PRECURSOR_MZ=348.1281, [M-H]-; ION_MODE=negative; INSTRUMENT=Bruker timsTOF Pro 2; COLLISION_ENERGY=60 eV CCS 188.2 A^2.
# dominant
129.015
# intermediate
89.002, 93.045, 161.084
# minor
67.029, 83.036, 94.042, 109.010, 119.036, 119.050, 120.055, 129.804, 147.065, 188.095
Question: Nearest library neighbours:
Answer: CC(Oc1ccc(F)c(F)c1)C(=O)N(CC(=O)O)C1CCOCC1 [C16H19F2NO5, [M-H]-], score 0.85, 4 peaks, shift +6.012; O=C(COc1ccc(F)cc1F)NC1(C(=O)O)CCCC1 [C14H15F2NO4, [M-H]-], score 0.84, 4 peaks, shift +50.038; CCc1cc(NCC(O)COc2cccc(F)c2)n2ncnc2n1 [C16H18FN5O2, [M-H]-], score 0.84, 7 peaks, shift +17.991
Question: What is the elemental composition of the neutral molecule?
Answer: C16H17F2N5O2
Question: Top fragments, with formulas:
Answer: 161.084 C8H9N4-, 119.036 C5H3N4-, 89.002 C6HO-
Question: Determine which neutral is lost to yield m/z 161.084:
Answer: C8H7F2NO2
Question: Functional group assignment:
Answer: alcohol; benzene ring; pyrimidine; aryl fluoride
Question: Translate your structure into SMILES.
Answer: CCc1cc(NCC(O)COc2ccc(F)c(F)c2)n2ncnc2n1
